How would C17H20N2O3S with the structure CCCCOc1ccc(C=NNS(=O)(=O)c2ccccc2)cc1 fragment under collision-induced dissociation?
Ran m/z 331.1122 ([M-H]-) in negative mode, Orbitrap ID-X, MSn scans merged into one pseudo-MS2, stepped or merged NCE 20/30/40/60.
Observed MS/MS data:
141.001 100 C6H5O2S-
93.034 13 C6H5O-
77.040 3 C6H5-
63.962 88 O2S-
